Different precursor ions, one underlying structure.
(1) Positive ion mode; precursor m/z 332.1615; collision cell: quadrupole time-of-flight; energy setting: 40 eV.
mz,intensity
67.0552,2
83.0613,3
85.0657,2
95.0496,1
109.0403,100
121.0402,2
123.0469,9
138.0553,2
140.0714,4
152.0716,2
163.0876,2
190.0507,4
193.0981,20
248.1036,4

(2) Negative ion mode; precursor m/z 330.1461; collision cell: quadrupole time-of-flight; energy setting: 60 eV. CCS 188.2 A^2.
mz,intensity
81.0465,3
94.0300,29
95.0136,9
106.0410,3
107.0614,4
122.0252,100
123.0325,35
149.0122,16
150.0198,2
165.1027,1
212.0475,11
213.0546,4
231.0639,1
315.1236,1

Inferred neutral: 331.1542 from 332.1615 as [M+H]+; 331.1534 from 330.1461 as [M-H]-
formula: C17H21N3O4
fragments: from the [M-H]- precursor, 212.0475 C11H6N3O2-; 149.0122 C7H3NO3-; 123.0325 C6H5NO2-; 122.0252 C6H4NO2-; 94.0300 C5H4NO-
smiles: COc1ccc(O)c(NC(=O)c2cnn(C3CCOCC3)c2C)c1
